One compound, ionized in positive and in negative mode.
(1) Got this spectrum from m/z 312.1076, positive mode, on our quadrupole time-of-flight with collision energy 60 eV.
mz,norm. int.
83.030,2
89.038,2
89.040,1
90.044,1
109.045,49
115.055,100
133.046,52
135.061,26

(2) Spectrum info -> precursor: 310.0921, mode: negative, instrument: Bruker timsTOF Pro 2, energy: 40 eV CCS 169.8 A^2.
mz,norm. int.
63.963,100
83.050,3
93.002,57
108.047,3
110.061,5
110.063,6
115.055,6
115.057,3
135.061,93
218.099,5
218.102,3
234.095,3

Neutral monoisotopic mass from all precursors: 311.1003 from 312.1076 as [M+H]+; 311.0994 from 310.0921 as [M-H]-.
1. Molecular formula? C15H18FNO3S
2. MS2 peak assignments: from the [M+H]+ precursor, 135.061 C9H8F+; 133.046 C9H6F+; 109.045 C7H6F+
3. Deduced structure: CC1C(NC(=O)C2(c3cccc(F)c3)CC2)CCS1(=O)=O
4. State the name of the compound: 1-(3-fluorophenyl)-N-[(2S,3S)-2-methyl-1,1-dioxo-1lambda6-thiolan-3-yl]cyclopropane-1-carboxamide
